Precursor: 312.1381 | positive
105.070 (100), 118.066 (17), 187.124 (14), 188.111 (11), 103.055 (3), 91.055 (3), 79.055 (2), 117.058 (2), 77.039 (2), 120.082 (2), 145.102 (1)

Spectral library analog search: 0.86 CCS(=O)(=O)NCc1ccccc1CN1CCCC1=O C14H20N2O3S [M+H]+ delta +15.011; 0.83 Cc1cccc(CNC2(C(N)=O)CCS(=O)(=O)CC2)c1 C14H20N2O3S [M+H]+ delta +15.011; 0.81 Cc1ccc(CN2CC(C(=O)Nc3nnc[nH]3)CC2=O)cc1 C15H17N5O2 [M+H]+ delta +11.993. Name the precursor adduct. [M+H]+. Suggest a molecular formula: C14H21N3O3S. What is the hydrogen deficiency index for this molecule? 6. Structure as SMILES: CN(C)S(=O)(=O)NCc1ccccc1CN1CCCC1=O. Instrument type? Bruker timsTOF Pro 2. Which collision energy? 40 eV. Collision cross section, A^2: 165.9.
